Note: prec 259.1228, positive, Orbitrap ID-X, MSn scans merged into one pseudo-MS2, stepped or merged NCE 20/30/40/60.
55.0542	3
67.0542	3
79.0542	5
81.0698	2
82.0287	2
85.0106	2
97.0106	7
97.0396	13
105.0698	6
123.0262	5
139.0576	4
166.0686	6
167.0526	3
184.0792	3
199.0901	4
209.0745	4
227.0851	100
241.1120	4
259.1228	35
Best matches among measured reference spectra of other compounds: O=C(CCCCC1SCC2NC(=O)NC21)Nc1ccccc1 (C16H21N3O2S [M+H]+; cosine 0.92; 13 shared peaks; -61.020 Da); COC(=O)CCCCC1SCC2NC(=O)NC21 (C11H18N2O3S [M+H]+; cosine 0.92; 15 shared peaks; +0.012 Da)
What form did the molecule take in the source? [M+H]+
Candidate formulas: C10H15F5N2 (-0.1 ppm), C18H14N2 (-0.7 ppm), C10H18N4O2S (+1.8 ppm), C7H19FN4O3S (-2.6 ppm), C8H20FN2O4P (+4.1 ppm); 7 CHNOPSFCl formulas within 5 ppm
MolecularFormula: C10H18N4O2S
Write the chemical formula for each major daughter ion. 241.1120 C10H17N4OS+; 227.0851 C10H15N2O2S+; 199.0901 C9H15N2OS+; 166.0686 C9H12NS+; 123.0262 C7H7S+; 97.0396 C4H5N2O+; 97.0106 C5H5S+; 79.0542 C6H7+
Neutral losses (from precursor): H2O (water) to 241.1120
Putative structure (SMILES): NNC(=O)CCCCC1SCC2NC(=O)NC21
What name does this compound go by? Biotin hydrazide
